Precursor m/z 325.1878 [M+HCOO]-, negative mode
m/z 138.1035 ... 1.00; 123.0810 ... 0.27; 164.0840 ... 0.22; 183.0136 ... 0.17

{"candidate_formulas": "C14H24N4O2 (-1.2 ppm), C9H25ClN8 (+1.9 ppm), C12H29N2O3P (-7.1 ppm); 9 CHNOPSFCl formulas within 10 ppm", "formula": "C14H24N4O2", "smiles": "CC(C)c1nn(C)cc1NC(=O)NC1CC(CCO)C1", "name": "3-[3-(2-hydroxyethyl)cyclobutyl]-1-[1-methyl-3-(propan-2-yl)-1H-pyrazol-4-yl]urea", "instrument": "Bruker timsTOF Pro 2", "collision_energy": "40 eV", "ccs": "185.0"}
